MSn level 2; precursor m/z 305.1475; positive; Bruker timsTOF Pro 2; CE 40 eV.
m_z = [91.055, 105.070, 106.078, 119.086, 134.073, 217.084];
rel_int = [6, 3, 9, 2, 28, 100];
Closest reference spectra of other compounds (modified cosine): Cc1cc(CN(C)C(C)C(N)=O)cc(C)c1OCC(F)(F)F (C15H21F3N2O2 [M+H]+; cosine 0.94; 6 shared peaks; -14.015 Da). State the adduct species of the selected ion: [M+H]+. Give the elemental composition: C14H19F3N2O2. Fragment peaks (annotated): 217.084 C11H12F3O+; 106.078 C8H10+. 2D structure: Cc1cc(CN(C)CC(N)=O)cc(C)c1OCC(F)(F)F.
